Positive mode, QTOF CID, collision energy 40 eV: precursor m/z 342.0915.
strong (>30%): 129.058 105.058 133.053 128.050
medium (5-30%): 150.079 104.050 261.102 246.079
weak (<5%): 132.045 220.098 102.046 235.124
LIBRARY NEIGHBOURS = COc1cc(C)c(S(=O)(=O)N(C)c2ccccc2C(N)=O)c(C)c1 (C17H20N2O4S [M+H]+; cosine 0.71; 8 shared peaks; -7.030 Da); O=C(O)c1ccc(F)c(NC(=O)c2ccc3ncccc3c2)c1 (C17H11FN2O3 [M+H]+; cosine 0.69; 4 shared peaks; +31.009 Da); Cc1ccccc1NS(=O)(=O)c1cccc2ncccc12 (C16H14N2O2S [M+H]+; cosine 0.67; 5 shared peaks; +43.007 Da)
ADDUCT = [M+H]+
FORMULA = C17H15N3O3S
SMILES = c1cc(S(=O)(=O)N(C)c2ccccc2C(N)=O)c2cccnc2c1
